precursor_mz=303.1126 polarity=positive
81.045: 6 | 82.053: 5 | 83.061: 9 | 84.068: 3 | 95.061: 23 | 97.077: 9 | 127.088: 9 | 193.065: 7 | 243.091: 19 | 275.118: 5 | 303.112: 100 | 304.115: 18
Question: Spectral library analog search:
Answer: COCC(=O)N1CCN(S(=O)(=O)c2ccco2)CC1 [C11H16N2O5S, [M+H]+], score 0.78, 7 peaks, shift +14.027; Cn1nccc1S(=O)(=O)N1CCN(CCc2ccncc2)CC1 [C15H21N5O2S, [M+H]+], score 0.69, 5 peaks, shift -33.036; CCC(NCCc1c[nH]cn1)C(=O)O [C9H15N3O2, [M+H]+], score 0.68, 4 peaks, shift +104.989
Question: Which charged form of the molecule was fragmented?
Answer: [M+H]+
Question: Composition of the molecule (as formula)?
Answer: C11H18N4O4S
Question: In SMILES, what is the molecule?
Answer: COCC(=O)N1CCN(S(=O)(=O)c2cn(C)cn2)CC1
Question: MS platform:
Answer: Bruker timsTOF Pro 2
Question: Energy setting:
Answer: 20/40/60 eV combined
Question: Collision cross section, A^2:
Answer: 158.3
